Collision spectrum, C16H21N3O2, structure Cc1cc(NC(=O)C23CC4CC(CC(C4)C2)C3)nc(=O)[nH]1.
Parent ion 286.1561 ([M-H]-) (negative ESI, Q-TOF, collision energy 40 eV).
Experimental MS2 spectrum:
strong (>30%): 286.156 243.150 203.119
medium (5-30%): 178.124
weak (<5%): 202.124
